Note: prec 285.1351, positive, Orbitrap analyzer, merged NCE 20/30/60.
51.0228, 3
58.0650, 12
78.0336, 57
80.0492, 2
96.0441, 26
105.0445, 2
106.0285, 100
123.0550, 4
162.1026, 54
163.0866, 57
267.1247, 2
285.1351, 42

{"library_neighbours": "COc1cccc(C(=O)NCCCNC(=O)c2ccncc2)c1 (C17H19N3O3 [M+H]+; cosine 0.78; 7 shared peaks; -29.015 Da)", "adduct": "[M+H]+", "formula": "C15H16N4O2", "fragments": "163.0866 C9H11N2O+, 162.1026 C9H12N3+, 123.0550 C6H7N2O+, 106.0285 C6H4NO+, 78.0336 C5H4N+, 58.0650 C3H8N+", "rdbe": "10", "class": "Organoheterocyclic compounds > Pyridines and derivatives > Pyridinecarboxylic acids and derivatives", "groups": "amide; pyridine", "smiles": "CC(CNC(=O)c1cccnc1)NC(=O)c1cccnc1", "name": "Nicaraven"}
